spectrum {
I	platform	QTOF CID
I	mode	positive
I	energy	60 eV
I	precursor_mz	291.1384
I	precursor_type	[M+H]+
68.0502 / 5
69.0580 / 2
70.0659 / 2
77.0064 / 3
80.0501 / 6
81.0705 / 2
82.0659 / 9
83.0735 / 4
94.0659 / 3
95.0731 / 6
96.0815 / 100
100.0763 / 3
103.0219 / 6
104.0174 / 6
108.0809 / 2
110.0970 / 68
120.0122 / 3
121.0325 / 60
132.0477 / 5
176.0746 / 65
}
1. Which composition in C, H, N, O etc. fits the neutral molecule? C12H22N2O4S
2. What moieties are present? amide, tertiary amine, morpholine
3. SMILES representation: CC1CCN(CC(=O)N2CCOCC2)CCS1(=O)=O
